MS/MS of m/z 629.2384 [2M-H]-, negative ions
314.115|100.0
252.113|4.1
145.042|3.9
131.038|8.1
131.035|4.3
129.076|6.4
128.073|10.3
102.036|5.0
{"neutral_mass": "315.1219", "formula": "C16H17N3O4", "smiles": "O=C(O)C1CCCCN1C(=O)Cn1ncc2ccccc2c1=O", "instrument": "Bruker timsTOF Pro 2", "collision_energy": "stepped 20/40/60 eV", "ccs": "235.1"}
